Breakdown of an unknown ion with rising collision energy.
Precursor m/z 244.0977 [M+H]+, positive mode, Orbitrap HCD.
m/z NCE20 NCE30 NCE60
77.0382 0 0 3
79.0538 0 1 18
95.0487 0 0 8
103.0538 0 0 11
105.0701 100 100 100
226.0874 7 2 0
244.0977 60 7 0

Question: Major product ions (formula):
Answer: 105.0701 C8H9+, 103.0538 C8H7+, 79.0538 C6H7+
Question: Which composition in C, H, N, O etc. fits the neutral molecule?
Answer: C14H13NO3
Question: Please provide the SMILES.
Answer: c1ccc(Cn2cccc(C(=O)O)c2=O)cc1C
